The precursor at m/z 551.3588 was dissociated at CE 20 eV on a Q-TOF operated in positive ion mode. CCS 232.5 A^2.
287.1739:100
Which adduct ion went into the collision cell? [2M+Na]+
What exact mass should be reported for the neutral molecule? 264.1838
State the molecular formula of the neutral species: C15H24N2O2
